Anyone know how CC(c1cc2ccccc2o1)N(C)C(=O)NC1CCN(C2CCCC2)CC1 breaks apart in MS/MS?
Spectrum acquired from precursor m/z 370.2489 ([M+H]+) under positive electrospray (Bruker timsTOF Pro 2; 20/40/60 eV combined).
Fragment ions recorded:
high	145.066; 195.150; 370.249
mid	115.055; 117.071; 127.088; 152.144
low	84.082; 91.055; 127.055; 226.192
